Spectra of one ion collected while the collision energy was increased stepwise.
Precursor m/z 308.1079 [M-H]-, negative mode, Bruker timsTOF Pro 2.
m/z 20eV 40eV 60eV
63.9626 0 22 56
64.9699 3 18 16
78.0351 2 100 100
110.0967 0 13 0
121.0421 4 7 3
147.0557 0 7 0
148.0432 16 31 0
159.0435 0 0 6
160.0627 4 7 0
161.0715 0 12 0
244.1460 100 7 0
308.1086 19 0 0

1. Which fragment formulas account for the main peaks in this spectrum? 161.0715 C9H9N2O-, 148.0432 C5H10NO2S-, 78.0351 C5H4N-, 64.9699 HO2S-, 63.9626 O2S-
2. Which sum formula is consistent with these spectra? C14H19N3O3S
3. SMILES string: O=C(c1cccnc1)N1CC(S(=O)(=O)NC2CCCC2)C1
